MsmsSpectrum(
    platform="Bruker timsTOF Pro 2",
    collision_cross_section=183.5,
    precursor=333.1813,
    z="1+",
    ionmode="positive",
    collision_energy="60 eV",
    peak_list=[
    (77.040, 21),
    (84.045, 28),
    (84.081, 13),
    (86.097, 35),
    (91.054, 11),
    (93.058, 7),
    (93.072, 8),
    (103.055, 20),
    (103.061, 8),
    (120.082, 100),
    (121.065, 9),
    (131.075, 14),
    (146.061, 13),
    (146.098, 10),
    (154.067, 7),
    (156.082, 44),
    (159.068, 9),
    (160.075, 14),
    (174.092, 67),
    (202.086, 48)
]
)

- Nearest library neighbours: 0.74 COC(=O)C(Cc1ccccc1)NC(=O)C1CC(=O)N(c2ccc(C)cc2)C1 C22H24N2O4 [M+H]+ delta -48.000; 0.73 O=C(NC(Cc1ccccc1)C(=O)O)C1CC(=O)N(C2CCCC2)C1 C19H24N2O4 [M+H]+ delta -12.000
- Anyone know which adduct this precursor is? [M+H]+
- Formulas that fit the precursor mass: C18H24N2O4 (+1.3 ppm), C19H20N6 (-2.8 ppm), C17H29ClO4 (-4.3 ppm), C16H21FN6O (-6.2 ppm), C17H27F2O2P (+7.1 ppm); 36 CHNOPSFCl formulas within 10 ppm
- Formula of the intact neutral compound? C18H24N2O4
- Which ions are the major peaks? 202.086 C12H12NO2+; 174.092 C11H12NO+; 156.082 C11H10N+; 120.082 C8H10N+; 103.055 C8H7+; 86.097 C5H12N+; 84.045 C4H6NO+; 77.040 C6H5+
- What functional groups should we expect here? carboxylic acid, amide, lactam, benzene ring
- Assigned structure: Cc1cc(C)c(C(=O)O)cc1NC(=O)C1CC(=O)N(CC(C)C)C1
